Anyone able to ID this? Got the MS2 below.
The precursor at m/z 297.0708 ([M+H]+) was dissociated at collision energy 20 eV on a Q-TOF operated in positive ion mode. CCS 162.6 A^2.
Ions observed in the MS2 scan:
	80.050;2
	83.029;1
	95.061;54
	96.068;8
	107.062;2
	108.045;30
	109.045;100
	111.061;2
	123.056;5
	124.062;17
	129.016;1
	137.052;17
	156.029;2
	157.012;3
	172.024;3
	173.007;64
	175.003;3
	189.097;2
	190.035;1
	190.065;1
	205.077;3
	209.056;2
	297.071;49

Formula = C13H13FN2O3S
Smiles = Cc1ccc(S(=O)(=O)Nc2nocc2C2CC2)cc1F
